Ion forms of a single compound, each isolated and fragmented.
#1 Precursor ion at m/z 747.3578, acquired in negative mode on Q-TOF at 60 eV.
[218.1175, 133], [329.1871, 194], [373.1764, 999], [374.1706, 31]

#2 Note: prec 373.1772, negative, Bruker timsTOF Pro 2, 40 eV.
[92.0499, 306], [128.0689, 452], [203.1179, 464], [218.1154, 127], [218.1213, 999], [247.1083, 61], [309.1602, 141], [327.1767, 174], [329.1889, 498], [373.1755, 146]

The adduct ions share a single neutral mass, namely 374.1825 from 747.3578 as [2M-H]-, 374.1845 from 373.1772 as [M-H]-.
MolecularFormula: C20H26N2O5
Major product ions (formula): from the [2M-H]- precursor, 373.1764 C20H25N2O5-; 329.1871 C19H25N2O3-; 218.1175 C13H16NO2-
Inferred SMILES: c1cc(NC(=O)C2CCOC(C)C2)ccc1C(=O)N1CCC(C(=O)O)CC1
